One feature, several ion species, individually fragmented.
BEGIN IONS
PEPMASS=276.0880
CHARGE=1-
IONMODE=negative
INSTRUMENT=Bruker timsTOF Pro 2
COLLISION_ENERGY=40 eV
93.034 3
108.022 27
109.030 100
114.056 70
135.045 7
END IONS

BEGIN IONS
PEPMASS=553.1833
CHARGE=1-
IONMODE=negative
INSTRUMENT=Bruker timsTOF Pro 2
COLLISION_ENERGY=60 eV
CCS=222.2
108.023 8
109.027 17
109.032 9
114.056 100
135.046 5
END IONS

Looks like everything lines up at 277.0953 from 276.0880 as [M-H]-, 277.0953 from 553.1833 as [2M-H]- neutral.
{"formula": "C14H15NO5", "fragments": "from the [2M-H]- precursor, 135.046 C8H7O2-; 114.056 C5H8NO2-; 109.032 C6H5O2-; 108.023 C6H4O2-", "smiles": "O=C(O)C1CCCN1C(=O)C1COc2ccccc2O1"}
